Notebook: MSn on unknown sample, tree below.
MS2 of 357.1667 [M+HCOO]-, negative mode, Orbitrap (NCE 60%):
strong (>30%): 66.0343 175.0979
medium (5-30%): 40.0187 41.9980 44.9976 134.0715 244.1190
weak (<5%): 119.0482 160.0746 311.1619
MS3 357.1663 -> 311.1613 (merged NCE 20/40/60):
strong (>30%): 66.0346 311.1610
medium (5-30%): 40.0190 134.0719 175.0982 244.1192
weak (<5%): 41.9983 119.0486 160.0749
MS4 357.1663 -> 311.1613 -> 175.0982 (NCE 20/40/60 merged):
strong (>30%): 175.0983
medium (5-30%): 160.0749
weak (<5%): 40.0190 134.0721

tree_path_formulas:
C17H21N6O3- -(CH2O2)-> C16H19N6O- -(C7H8N2O)-> C9H11N4-
- MolecularFormula: C16H20N6O
- Structure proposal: Cc1nn(C)c(C)c1-c1cc(C(=O)NCCn2cccc2)[nH]n1
